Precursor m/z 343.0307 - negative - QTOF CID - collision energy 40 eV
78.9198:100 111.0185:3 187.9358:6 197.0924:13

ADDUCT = [M-H]-
FORMULA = C13H17BrN2O4
FRAGMENTS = 197.0924 C9H13N2O3-, 187.9358 C5H3BrNO2-, 78.9198 Br-
DIAGNOSTIC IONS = 78.9198 = bromide
SMILES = NC(=O)CC(NC(=O)c1ccc(Br)o1)C1CCOCC1
NAME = 3-[(5-bromofuran-2-yl)formamido]-3-(oxan-4-yl)propanamide
